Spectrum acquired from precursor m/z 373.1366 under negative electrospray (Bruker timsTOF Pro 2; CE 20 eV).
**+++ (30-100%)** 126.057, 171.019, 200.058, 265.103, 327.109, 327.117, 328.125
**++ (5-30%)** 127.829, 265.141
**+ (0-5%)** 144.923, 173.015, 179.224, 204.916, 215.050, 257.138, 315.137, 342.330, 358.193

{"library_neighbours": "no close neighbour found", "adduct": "[M-H]-", "formula": "C20H20F2N2O3", "precursor_ion": "C20H19F2N2O3-", "fragments": "328.125 C18H17FN2O3-, 327.117 C18H16FN2O3-, 327.109 C19H15F2NO2-, 200.058 C11H8N2O2-", "smiles": "COC(C(=O)NC(C)c1ccc2c(c1)CCC(=O)N2)c1cc(F)cc(F)c1"}
